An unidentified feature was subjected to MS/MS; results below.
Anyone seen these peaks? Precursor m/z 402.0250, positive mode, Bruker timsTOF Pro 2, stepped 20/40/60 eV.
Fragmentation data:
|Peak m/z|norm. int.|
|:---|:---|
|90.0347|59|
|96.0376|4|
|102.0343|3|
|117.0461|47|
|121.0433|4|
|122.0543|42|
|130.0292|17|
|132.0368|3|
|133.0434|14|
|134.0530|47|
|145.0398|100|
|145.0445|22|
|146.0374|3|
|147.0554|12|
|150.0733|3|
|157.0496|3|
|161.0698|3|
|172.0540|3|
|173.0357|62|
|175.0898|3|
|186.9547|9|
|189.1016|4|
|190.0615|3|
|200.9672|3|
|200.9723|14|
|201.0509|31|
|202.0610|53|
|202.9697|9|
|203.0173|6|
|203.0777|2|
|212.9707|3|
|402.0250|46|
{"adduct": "[M+H]+", "formula": "C18H13BrFN3O2", "groups": "amide; benzene ring; aryl fluoride; aryl bromide", "smiles": "O=C(NC1CC1c1ccc(Br)c(F)c1)c1n[nH]c(=O)c2ccccc12"}
